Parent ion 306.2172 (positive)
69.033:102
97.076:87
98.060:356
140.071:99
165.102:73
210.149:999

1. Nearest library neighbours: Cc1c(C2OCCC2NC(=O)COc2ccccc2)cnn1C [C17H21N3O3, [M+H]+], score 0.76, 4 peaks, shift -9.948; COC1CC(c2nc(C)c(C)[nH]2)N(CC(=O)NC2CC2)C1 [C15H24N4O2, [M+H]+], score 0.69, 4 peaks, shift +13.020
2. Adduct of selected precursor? [M+H]+
3. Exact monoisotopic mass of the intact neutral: 305.2103
4. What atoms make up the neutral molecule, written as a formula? C17H27N3O2
5. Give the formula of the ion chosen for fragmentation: C17H28N3O2+
6. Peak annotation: 210.149 C12H20NO2+; 165.102 C9H13N2O+; 140.071 C7H10NO2+; 98.060 C5H8NO+; 97.076 C5H9N2+; 69.033 C4H5O+
7. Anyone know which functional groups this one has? amide; piperidine; pyrazole
8. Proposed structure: Cc1cc(C)n(CCCC(=O)N2CCC3(CCCO3)CC2)n1
9. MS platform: Orbitrap ID-X
10. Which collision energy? 60% (normalized)
